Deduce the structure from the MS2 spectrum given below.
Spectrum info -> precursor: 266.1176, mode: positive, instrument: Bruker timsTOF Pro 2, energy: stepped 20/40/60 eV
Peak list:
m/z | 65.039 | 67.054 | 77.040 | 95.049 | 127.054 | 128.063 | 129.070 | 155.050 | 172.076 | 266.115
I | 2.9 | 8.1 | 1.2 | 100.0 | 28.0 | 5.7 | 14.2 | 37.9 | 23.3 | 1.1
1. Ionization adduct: [M+H]+
2. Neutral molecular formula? C17H15NO2
3. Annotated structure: CC(NC(=O)c1ccc2ccccc2c1)c1ccco1
